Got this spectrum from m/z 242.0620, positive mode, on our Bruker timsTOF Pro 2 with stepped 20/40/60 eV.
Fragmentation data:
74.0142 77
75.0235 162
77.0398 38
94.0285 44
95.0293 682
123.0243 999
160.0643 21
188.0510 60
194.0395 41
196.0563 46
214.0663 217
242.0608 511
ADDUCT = [M+H-H2O]+
NEUTRAL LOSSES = CO (carbon monoxide) to 214.0663
FORMULA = C14H10FNO3
GROUPS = carboxylic acid, amide, benzene ring, aryl fluoride
NAME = 3-(4-fluorobenzamido)benzoic acid
SMILES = O=C(O)c1cccc(NC(=O)c2ccc(F)cc2)c1
